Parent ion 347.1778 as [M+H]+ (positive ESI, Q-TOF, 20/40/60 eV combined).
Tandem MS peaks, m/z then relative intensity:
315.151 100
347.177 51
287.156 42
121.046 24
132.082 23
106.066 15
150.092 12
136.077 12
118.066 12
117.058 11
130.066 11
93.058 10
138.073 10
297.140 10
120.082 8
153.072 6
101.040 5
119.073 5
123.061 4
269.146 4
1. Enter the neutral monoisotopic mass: 346.1693
2. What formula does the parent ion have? C19H24FN2O3+
3. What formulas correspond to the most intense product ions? 315.151 C18H20FN2O2+; 297.140 C18H18FN2O+; 287.156 C17H20FN2O+; 138.073 C8H9FN+; 121.046 C8H6F+
4. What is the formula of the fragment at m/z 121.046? C8H6F+
5. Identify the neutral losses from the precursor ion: CH4O (methanol) to 315.151
6. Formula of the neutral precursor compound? C19H23FN2O3
7. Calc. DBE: 9
8. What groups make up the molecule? amide; alcohol; methoxy; benzene ring; pyridine; aryl fluoride
9. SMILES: COC(C)(C(=O)NCC(CO)Cc1ccncc1)c1ccccc1F
10. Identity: 2-(2-fluorophenyl)-N-{3-hydroxy-2-[(pyridin-4-yl)methyl]propyl}-2-methoxypropanamide
